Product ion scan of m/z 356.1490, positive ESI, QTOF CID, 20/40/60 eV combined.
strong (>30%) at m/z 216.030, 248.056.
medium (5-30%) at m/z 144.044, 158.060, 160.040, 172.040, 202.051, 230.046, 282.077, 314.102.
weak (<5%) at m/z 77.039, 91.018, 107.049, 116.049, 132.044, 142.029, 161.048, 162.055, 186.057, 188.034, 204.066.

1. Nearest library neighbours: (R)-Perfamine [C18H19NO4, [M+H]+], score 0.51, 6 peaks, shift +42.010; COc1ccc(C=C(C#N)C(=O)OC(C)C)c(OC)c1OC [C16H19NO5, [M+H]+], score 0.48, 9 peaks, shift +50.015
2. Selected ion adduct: [M+H-H2O]+
3. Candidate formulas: C20H23NO6 (-0.7 ppm), C14H29Cl2N3O4 (-3.3 ppm), C12H21FN9O2P (-4.5 ppm), C16H19N7O4 (+6.5 ppm), C12H24FN3O9 (+7.0 ppm); 77 CHNOPSFCl formulas within 10 ppm
4. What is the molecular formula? C20H23NO6
5. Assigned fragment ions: 282.077 C16H12NO4+, 248.056 C12H10NO5+, 216.030 C11H6NO4+
6. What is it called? 3-{[5-(methoxycarbonyl)-2-(propan-2-yloxy)phenyl]carbamoyl}bicyclo[2.2.1]hept-5-ene-2-carboxylic acid
7. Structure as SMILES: O(c1ccc(C(=O)OC)cc1NC(=O)C1C2C=CC(C2)C1C(=O)O)C(C)C
